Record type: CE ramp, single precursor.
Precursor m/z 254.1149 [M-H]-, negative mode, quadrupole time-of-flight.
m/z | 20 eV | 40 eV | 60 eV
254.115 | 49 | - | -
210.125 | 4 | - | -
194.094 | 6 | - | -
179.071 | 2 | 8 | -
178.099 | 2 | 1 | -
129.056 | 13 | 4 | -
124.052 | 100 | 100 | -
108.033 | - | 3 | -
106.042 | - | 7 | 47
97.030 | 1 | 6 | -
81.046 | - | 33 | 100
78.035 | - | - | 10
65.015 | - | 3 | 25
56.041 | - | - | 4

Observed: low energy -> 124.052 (C5H6N3O-) base peak; high energy -> 81.046 (C4H5N2-) base peak.
1. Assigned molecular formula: C11H17N3O4
2. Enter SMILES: COCC(C)(CC(=O)O)NC(=O)c1cc(C)[nH]n1
